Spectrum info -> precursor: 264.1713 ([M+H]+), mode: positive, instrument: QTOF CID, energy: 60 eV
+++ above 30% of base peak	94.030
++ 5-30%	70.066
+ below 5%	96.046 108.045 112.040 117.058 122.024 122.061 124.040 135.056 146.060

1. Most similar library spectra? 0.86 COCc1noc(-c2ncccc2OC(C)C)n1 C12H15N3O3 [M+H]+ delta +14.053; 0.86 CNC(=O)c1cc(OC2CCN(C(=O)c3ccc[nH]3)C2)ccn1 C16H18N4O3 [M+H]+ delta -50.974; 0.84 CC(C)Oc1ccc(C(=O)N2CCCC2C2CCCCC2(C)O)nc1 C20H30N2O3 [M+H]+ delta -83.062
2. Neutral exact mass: 263.1634
3. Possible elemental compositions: C7H21N9S (-0.1 ppm), C14H21N3O2 (+2.5 ppm), C12H26NO3P (-3.8 ppm), C9H22ClN7 (+5.7 ppm), C7H18FN9O (+8.3 ppm); 7 CHNOPSFCl formulas within 10 ppm
4. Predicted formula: C14H21N3O2
5. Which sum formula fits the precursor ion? C14H22N3O2+
6. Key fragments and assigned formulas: 122.061 C7H8NO+; 117.058 C8H7N+; 108.045 C6H6NO+; 94.030 C5H4NO+; 70.066 C4H8N+
7. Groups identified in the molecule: amide, secondary amine, pyridine, pyrrolidine
8. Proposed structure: c1(C(=O)N(C)C2CCNC2)ncccc1OC(C)C
